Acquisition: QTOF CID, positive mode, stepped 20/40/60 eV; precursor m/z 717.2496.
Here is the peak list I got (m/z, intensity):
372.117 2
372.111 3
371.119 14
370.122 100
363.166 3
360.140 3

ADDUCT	[2M+Na]+
FORMULA	C17H21N3O3S
RDBE	9
